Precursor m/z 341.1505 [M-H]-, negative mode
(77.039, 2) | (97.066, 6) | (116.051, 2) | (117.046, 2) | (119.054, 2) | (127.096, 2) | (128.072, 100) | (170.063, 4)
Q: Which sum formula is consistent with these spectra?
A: C19H22N2O4
Q: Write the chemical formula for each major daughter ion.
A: 128.072 C6H10NO2-; 97.066 C6H9O-
Q: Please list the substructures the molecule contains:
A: carboxylic acid; amide; benzene ring; piperidine
Q: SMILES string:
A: O=C(O)C1CCCN(C(=O)CCCc2ncc(-c3ccccc3)o2)C1
Q: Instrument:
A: Bruker timsTOF Pro 2
Q: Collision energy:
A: 60 eV
Q: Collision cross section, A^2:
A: 195.2
